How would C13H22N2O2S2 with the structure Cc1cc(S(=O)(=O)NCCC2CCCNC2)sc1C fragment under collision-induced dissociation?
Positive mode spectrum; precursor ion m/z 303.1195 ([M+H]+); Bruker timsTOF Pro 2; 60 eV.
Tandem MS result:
[
67.055/0.049 C5H7+
70.995/0.029
77.039/0.099
78.046/0.054 C6H6+
79.055/0.037 C6H7+
80.050/0.029 C5H6N+
82.066/0.196 C5H8N+
83.086/0.029 C6H11+
84.081/0.140 C5H10N+
97.011/0.076 C5H5S+
99.027/1.000 C5H7S+
110.097/0.233 C7H12N+
111.027/0.202 C6H7S+
112.113/0.451 C7H14N+
127.022/0.559
174.988/0.038 C6H7O2S2+
]
CCS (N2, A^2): 170.2
